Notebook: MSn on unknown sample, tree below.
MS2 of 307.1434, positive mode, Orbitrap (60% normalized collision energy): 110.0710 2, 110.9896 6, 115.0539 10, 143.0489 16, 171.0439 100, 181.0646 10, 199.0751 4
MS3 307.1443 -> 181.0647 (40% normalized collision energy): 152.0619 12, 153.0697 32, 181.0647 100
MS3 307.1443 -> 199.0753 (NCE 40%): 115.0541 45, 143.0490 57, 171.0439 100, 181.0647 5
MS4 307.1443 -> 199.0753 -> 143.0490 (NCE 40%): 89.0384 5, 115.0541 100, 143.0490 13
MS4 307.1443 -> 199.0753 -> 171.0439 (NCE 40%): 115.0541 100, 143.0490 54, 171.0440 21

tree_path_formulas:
C19H19N2O2+ -(C6H10N2O)-> C13H9O+
C19H19N2O2+ -(C6H8N2)-> C13H11O2+ -(C3H4O)-> C10H7O+
C19H19N2O2+ -(C6H8N2)-> C13H11O2+ -(C2H4)-> C11H7O2+
{"adduct": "[M+H]+", "formula": "C19H18N2O2", "smiles": "CCOc1ccc2ccccc2c1C(=O)Nc1cc(C)ccn1", "name": "2-ethoxy-N-(4-methyl-2-pyridinyl)-1-naphthamide"}
